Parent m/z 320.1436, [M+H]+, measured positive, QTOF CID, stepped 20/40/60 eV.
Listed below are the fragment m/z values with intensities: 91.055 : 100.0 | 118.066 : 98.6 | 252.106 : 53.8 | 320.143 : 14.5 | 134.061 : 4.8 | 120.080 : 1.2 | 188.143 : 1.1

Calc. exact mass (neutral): 319.1354
Formula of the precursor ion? C16H22N3O2S+
Precursor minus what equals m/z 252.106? C3H4N2
What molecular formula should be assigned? C16H21N3O2S
How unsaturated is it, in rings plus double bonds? 8
Detected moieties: sulfonamide; benzene ring; pyrazole
Elucidated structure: CC1CC(S(=O)(=O)NCc2ccc(Cn3cccn3)cc2)C1
Chemical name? 3-methyl-N-({4-[(1H-pyrazol-1-yl)methyl]phenyl}methyl)cyclobutane-1-sulfonamide
